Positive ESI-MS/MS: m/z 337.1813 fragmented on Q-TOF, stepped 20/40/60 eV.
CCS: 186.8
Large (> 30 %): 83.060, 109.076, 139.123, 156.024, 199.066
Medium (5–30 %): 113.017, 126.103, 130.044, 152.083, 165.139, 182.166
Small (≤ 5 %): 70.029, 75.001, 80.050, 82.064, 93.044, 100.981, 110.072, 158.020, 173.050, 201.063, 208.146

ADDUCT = [M+H]+
FORMULA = C15H24N6OS
GROUPS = urea, pyrazole
SMILES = CCc1nnc(NC(=O)NC(C)c2cn(C(C)(C)C)nc2C)s1
